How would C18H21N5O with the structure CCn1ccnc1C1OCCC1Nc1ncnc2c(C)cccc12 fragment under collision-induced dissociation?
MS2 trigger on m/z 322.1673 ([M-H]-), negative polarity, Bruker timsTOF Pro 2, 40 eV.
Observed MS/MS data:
strong (>30%): 158.073 [C9H8N3-]
medium (5-30%): 141.046 [C9H5N2-] 97.041 [C4H5N2O-] 171.092 [C11H11N2-] 196.088 [C12H10N3-] 292.153 [C17H18N5-]
weak (<5%): 198.101 [C12H12N3-] 159.055 131.062 [C8H7N2-]
Collision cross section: 179.5
